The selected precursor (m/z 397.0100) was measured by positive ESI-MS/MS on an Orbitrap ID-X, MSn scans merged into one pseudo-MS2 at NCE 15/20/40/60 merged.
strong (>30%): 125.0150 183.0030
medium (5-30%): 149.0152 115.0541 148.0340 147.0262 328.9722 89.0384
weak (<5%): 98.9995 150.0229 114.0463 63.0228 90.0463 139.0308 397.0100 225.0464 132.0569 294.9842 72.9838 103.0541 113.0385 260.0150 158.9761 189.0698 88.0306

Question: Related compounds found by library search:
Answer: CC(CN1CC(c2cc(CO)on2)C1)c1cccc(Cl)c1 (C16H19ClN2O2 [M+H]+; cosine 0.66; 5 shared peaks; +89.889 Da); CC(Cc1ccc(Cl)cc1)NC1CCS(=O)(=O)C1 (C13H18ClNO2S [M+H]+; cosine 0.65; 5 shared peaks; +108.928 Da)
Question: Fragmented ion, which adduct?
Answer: [M+H]+
Question: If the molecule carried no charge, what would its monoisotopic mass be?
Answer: 396.0022
Question: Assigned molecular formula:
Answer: C18H15Cl3N2S
Question: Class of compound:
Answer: Benzene and substituted derivatives / Halobenzenes
Question: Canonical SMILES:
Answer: Clc1cc(Cl)ccc1C(Cn1ccnc1)SCc1ccc(Cl)cc1
